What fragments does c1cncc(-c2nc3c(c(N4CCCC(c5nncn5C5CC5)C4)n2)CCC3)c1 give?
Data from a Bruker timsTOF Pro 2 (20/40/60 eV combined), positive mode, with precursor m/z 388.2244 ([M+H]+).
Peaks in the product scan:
No. m/z Abundance
1 388.2250 999
2 239.1302 50
3 225.1151 35
4 196.0879 65
5 176.1187 440
6 136.0870 44
7 134.0716 45
8 122.0717 56
